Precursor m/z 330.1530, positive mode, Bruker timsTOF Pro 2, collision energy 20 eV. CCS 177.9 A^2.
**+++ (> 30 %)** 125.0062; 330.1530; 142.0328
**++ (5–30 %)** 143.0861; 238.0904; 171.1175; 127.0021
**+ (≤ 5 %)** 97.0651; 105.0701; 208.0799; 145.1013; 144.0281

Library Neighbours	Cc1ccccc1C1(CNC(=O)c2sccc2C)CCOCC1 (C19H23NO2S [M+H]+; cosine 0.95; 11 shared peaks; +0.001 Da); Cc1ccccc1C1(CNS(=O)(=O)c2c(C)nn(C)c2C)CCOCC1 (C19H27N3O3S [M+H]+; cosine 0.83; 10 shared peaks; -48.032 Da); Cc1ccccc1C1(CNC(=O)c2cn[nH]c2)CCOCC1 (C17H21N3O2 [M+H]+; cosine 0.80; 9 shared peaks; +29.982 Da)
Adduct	[M+H]+
Candidate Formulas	C19H23NO2S (+2.4 ppm), C13H26Cl2FN3O (+6.2 ppm), C10H20N9O2P (-6.2 ppm), C12H28NO5PS (+9.5 ppm); 44 CHNOPSFCl formulas within 10 ppm
Formula	C19H23NO2S
Fragments	143.0861 C11H11+; 142.0328 C6H8NOS+; 125.0062 C6H5OS+
Groups	amide; benzene ring; thiophene
Smiles	Cc1ccc(C(=O)NCC2(c3ccccc3C)CCOCC2)s1
Name	5-methyl-N-{[4-(2-methylphenyl)oxan-4-yl]methyl}thiophene-2-carboxamide
